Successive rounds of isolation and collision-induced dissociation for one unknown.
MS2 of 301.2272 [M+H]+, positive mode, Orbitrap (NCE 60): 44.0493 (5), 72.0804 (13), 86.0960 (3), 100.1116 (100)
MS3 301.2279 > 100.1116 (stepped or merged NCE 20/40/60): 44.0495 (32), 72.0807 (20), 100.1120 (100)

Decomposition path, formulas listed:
C19H29N2O+ -(C13H15NO)-> C6H14N+
FORMULA	C19H28N2O
SMILES	CCN(CC)C(C)C(=O)Nc1c2c(cc3c1CCC3)CCC2
